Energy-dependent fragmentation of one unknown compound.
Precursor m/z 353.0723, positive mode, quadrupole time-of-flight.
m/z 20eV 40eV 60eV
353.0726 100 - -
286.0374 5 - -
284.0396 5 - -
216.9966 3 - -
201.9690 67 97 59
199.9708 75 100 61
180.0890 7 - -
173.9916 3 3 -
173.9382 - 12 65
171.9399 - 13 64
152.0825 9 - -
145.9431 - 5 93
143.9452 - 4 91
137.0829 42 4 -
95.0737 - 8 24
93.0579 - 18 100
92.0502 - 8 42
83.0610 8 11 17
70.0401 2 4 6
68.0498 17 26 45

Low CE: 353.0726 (C13H18BrN6O+) most intense. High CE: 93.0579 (C6H7N+) most intense.
adduct	[M+H]+
fragments	199.9708 C7H7BrNO+; 171.9399 C5H3BrNO+; 143.9452 C4H3BrN+; 137.0829 C6H9N4+; 95.0737 C6H9N+; 93.0579 C6H7N+; 92.0502 C6H6N+; 83.0610 C4H7N2+
formula	C13H17BrN6O
smiles	CCn1cc(Br)cc1C(=O)NC1CNCC1n1ccnn1
name	4-bromo-1-ethyl-N-[(3R,4S)-4-(1H-1,2,3-triazol-1-yl)pyrrolidin-3-yl]-1H-pyrrole-2-carboxamide
